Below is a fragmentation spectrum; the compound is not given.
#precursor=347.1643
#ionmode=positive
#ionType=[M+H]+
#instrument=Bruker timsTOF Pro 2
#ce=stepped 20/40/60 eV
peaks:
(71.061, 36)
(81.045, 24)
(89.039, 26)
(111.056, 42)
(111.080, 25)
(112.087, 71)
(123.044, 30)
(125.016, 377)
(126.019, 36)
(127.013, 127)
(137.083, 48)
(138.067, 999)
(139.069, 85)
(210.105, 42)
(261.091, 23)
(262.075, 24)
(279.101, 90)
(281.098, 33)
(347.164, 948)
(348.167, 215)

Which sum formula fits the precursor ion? C18H24ClN4O+
Give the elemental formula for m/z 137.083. C6H9N4+
Provide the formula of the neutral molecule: C18H23ClN4O
Give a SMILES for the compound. Cc1nn(C)c(N)c1C(=O)N(Cc1ccccc1Cl)C1CCCC1
